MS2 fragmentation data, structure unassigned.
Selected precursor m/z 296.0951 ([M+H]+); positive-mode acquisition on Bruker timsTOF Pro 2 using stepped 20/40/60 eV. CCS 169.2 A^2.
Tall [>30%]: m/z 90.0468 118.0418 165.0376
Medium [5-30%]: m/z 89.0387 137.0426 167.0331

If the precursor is [M+H]+, then M = 296.0951 - 1.0073 = 295.0878 Da.
10 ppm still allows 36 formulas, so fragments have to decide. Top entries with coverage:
C14H17NO4S 0.0 ppm, 100%
C9H12F3N5O3 -4.7 ppm, 100%
C10H13N7O2S +9.1 ppm, 100%
Fragment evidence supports C14H17NO4S and C9H12F3N5O3 equally; accepted formula C14H17NO4S at 0.0 ppm with RDBE 7.
Which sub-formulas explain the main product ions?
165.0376 C9H9OS+, loss of C5H9NO3
137.0426 C8H9S+, loss of C6H9NO4
118.0418 C8H6O+, loss of C6H12NO3S
90.0468 C7H6+, loss of C7H12NO4S
89.0387 C7H5+, loss of C7H13NO4S
Name: 4-{4-[(methylsulfanyl)methyl]benzoyl}morpholine-3-carboxylic acid; Formula: C14H17NO4S; SMILES: CSCc1ccc(C(=O)N2CCOCC2C(=O)O)cc1
